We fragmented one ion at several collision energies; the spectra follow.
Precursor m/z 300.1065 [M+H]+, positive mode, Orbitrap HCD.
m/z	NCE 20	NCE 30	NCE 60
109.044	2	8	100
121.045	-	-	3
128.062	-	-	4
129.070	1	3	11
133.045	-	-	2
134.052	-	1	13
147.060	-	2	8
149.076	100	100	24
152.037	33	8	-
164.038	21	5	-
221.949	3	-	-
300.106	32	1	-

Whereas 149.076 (C10H10F+) is the most intense fragment under gentle conditions, 109.044 (C7H6F+) prevails under harsh ones.
{"fragments": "164.038 C5H10NO3S+, 152.037 C4H10NO3S+, 149.076 C10H10F+, 134.052 C9H7F+, 129.070 C10H9+, 109.044 C7H6F+", "formula": "C14H18FNO3S", "smiles": "CCS(=O)(=O)CC(=O)N1CCCC1c1cccc(F)c1"}
